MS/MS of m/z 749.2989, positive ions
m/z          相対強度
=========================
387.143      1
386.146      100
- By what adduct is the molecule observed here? [2M+Na]+
- Suggest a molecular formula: C19H20F3N3O
- Instrument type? Bruker timsTOF Pro 2
- CE: stepped 20/40/60 eV
- CCS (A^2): 246.2
